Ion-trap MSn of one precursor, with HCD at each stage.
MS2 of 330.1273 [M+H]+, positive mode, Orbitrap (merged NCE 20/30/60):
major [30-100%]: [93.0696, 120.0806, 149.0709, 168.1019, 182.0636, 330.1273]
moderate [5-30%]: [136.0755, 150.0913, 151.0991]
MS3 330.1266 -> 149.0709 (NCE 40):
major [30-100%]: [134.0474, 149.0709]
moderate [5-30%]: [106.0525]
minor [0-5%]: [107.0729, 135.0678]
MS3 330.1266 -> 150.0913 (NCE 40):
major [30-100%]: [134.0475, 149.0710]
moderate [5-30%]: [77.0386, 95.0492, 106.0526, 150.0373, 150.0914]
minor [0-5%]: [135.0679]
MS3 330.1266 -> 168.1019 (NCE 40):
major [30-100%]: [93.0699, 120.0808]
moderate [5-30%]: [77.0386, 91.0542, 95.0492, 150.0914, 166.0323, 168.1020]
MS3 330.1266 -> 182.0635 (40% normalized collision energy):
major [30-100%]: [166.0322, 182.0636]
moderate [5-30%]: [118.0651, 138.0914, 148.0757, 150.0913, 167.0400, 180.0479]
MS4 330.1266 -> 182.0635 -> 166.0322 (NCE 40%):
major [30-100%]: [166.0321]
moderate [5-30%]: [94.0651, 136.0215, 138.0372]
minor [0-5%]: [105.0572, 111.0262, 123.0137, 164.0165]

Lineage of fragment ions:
C17H20N3O2S+ -(C9H11NOS)-> C8H9N2O+
C17H20N3O2S+ -(C8H8N2OS)-> C9H12NO+
C17H20N3O2S+ -(C8H8N2O)-> C9H12NOS+ -(CH4)-> C8H8NOS+
FORMULA	C17H19N3O2S
CLASS	Benzimidazoles
SMILES	c1nc(CSc2nc3ccc(OC)cc3[nH]2)c(C)c(OC)c1C
NAME	Ufiprazole
